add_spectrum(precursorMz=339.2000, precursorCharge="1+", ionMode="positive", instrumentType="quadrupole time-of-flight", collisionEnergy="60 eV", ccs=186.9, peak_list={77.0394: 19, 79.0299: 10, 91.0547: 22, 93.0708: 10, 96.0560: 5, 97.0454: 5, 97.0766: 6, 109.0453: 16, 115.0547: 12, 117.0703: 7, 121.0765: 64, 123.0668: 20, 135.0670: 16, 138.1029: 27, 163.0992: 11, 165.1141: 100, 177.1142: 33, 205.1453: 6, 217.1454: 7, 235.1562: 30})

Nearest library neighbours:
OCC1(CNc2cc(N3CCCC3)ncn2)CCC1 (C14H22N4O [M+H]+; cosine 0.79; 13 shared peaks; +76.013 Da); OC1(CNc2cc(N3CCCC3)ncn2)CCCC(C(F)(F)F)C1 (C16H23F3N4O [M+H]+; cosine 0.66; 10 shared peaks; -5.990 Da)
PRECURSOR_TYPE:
[M+H]+
What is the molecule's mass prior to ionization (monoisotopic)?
338.1918
Neutral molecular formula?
C17H24F2N4O
Which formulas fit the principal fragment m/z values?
235.1562 C12H19N4O+; 138.1029 C7H12N3+; 135.0670 C6H7N4+; 123.0668 C5H7N4+; 91.0547 C7H7+
Precursor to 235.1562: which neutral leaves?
C5H6F2
Enter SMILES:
OCC1(CNc2cc(N3CCCC3)ncn2)CC2(CC(F)(F)C2)C1
